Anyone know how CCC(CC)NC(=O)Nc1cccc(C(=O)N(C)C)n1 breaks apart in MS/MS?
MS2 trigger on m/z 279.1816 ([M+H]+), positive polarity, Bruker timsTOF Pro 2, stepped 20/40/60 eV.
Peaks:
strong (>30%): 93.045 [C5H5N2+] 166.098 [C8H12N3O+]
medium (5-30%): 119.024 [C6H3N2O+] 121.040 [C6H5N2O+] 192.077 [C9H10N3O2+] 209.104 [C9H13N4O2+] 279.182 [C14H23N4O2+]
weak (<5%): 91.030 [C5H3N2+] 147.020 [C7H3N2O2+]
